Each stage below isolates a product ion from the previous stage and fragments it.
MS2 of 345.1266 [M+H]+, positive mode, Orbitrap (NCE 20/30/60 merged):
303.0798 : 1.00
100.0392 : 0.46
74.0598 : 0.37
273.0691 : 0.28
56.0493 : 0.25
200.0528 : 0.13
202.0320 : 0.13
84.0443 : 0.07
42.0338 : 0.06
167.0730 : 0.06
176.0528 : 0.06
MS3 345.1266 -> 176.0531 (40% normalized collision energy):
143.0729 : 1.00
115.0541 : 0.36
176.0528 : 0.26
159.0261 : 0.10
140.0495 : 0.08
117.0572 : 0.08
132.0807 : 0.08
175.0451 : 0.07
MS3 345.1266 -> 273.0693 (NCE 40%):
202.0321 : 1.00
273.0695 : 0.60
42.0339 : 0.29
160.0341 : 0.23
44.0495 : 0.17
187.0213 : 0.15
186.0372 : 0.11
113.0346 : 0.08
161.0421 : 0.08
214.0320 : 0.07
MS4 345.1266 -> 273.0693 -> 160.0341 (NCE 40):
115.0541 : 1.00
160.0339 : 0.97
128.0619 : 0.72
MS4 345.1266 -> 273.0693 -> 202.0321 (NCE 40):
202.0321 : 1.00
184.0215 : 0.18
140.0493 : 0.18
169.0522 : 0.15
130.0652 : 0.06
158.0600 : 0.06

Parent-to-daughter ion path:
C18H21N2O3S+ -(C8H11NO3)-> C10H10NS+
C18H21N2O3S+ -(C4H8O)-> C14H13N2O2S+ -(C4H5N2O2)-> C10H8S+
C18H21N2O3S+ -(C4H8O)-> C14H13N2O2S+ -(C3H5NO)-> C11H8NOS+
Give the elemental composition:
C18H20N2O3S
Connectivity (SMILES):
CC(C)OCC1C(=O)N(c2cccc(-c3cccs3)c2)C(=O)N1C
